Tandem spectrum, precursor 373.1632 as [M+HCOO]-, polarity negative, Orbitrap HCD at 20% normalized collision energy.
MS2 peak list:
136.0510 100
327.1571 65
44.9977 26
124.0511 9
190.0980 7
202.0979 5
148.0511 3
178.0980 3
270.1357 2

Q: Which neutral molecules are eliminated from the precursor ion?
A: CH2O2 (formic acid from the adduct) to 327.1571
Q: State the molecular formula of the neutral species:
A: C16H20N6O2
Q: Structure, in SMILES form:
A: CNC(=O)c1ccn(C2CCCN(c3ccncc3C(N)=O)C2)n1
